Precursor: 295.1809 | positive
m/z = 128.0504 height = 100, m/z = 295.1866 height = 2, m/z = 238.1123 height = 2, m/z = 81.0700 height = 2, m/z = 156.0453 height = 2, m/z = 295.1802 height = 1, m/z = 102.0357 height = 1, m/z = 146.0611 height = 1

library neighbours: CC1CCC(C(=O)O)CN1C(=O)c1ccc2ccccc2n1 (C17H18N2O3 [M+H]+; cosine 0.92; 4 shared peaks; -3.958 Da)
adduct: [M+H-H2O]+
candidate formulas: C11H26ClFN6O (+0.4 ppm), C19H24N2O2 (+1.3 ppm), C9H22F2N8O2 (+2.6 ppm), C11H29ClN6S (-6.7 ppm), C17H23F3N2 (+9.1 ppm); 26 CHNOPSFCl formulas within 10 ppm
formula: C19H24N2O2
groups: amide; alcohol; benzene ring; pyridine; pyrrolidine
smiles: CC(C)CC1(CO)CCCN1C(=O)c1nccc2ccccc12
instrument: Bruker timsTOF Pro 2
collision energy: 40 eV
ccs: 168.2
